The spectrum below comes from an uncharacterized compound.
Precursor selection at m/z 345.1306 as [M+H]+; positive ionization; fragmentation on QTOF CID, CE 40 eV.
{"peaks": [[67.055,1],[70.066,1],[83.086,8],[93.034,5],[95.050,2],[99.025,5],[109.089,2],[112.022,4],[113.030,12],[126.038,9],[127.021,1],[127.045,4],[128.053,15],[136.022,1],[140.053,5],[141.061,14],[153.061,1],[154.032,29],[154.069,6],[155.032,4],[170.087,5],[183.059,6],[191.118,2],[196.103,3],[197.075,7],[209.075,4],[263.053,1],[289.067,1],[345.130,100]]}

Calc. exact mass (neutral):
344.1228
Formula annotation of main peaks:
154.032 C7H8NOS+, 141.061 C7H11NS+, 128.053 C6H10NS+
What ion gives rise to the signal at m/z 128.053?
C6H10NS+
Which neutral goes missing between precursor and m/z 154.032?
C8H17NO2S
Chemical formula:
C15H24N2O3S2
Structure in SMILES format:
CC(C)c1ncsc1C(=O)N1CCS(=O)(=O)CC1C(C)(C)C
